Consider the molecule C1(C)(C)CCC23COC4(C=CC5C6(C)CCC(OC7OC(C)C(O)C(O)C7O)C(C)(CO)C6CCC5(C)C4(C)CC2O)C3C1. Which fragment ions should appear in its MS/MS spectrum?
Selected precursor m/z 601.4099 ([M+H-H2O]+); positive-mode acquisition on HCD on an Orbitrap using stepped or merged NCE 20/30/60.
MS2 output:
high: 75.0436 [C3H7O2+],437.3416 [C30H45O2+],419.3306 [C30H43O+],105.0694 [C8H9+],601.4122,57.0332 [C3H5O+],193.1585 [C13H21O+]
mid: 107.0851 [C8H11+],119.0851 [C9H11+],187.1479 [C14H19+],159.1164 [C12H15+],455.3540,145.1007 [C11H13+],201.1632 [C15H21+],285.2210 [C20H29O+],95.0851 [C7H11+],161.1319 [C12H17+],133.1011 [C10H13+],81.0695 [C6H9+],171.1170 [C13H15+]
